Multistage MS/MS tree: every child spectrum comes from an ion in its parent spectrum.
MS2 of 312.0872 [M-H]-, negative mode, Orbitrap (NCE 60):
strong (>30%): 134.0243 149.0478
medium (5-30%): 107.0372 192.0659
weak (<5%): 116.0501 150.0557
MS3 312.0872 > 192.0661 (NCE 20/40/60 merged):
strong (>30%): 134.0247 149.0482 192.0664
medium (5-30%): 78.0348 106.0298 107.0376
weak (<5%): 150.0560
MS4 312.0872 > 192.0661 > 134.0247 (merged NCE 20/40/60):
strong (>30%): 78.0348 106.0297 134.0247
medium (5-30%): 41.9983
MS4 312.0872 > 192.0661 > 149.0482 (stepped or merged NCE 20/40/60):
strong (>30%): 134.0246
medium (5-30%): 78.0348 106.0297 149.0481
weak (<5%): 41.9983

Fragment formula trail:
C17H14NO5- -(C7H4O2)-> C10H10NO3- -(C3H6O)-> C7H4NO2-
C17H14NO5- -(C7H4O2)-> C10H10NO3- -(C2H3O)-> C8H7NO2-
What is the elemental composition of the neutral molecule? C17H15NO5
Structure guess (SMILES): CC(=O)Nc1ccc(OC2(C)OC(=O)c3ccccc3O2)cc1
What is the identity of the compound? Parcetasal
